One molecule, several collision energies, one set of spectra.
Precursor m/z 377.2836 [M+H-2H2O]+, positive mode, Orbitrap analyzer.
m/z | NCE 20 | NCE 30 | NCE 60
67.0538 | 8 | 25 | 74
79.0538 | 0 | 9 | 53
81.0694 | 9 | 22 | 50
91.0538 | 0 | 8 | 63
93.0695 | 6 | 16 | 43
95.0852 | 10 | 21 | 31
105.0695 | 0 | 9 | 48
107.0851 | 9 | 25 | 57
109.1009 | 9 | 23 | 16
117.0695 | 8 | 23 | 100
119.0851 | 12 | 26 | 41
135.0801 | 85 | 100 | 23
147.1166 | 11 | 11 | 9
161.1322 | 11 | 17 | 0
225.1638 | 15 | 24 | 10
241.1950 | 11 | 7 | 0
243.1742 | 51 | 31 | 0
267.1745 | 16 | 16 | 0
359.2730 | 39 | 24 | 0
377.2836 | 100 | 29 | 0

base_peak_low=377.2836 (C27H37O+); base_peak_high=117.0695 (C9H9+)
fragments: 359.2730 C27H35+; 267.1745 C19H23O+; 243.1742 C17H23O+; 241.1950 C18H25+; 225.1638 C17H21+; 161.1322 C12H17+; 147.1166 C11H15+; 135.0801 C9H11O+
formula: C27H40O3
smiles: C12C3=C(CC1C21CCCC2(C)C(C(C)C=CC(O)C4CC4)CCC21)C(O)CC(O)C3
name: suprasterol of calcipotriol
